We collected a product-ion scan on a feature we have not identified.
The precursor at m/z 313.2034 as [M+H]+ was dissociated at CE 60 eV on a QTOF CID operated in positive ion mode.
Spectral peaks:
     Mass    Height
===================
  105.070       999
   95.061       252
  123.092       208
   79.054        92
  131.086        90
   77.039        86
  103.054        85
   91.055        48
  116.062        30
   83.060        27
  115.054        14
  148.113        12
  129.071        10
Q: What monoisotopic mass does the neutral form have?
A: 312.1950
Q: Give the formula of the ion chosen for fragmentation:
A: C18H25N4O+
Q: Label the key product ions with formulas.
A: 131.086 C10H11+; 123.092 C7H11N2+; 105.070 C8H9+; 95.061 C5H7N2+; 79.054 C6H7+
Q: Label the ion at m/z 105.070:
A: C8H9+
Q: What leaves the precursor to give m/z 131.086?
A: C8H14N4O
Q: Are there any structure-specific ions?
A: 91.055 = benzyl/tropylium, 77.039 = phenyl
Q: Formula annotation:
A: C18H24N4O
Q: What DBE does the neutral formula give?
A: 9
Q: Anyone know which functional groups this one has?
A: urea, benzene ring, pyrazole
Q: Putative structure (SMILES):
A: Cc1cc(CC(C)NC(=O)N2CCCc3ccccc3C2)n[nH]1
